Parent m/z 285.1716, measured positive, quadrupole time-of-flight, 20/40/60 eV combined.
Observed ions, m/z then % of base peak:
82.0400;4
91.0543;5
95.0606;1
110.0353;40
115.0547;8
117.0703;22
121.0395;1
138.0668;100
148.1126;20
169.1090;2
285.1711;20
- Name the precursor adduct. [M+H]+
- Monoisotopic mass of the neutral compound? 284.1637
- From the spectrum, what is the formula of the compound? C16H20N4O
- Which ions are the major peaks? 148.1126 C10H14N+; 138.0668 C6H8N3O+; 117.0703 C9H9+; 115.0547 C9H7+; 110.0353 C4H4N3O+; 91.0543 C7H7+; 82.0400 C3H4N3+
- Degree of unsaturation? 9
- Predicted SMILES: CCn1cc(NC(=O)N(C)C2Cc3ccccc3C2)cn1
